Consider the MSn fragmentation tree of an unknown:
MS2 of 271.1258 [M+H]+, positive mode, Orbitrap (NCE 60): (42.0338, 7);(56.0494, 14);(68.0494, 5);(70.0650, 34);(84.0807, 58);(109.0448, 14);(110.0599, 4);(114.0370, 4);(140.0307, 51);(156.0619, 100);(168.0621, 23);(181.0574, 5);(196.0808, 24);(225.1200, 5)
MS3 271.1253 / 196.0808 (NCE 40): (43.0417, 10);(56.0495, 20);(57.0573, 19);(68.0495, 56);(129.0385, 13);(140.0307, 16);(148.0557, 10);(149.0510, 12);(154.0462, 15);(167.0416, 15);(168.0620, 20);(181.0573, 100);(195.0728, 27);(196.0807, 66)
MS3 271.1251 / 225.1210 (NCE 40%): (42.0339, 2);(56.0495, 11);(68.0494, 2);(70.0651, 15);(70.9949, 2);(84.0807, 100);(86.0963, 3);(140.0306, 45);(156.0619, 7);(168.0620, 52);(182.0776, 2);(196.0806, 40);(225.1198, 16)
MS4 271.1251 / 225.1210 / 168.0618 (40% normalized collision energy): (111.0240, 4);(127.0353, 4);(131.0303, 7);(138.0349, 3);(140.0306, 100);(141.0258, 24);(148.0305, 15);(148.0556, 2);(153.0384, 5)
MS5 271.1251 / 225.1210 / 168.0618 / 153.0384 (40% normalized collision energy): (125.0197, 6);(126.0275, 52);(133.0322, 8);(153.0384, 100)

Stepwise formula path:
C13H17F2N2O2+, minus C3H7O2 gives C10H10F2N2+
C13H17F2N2O2+, minus CH2O2 gives C12H15F2N2+, minus C3H7N gives C9H8F2N+, minus CH3 gives C8H5F2N+
Molecular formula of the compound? C13H16F2N2O2. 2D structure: CC(C(=O)O)N1CCN(c2cc(F)ccc2F)CC1.
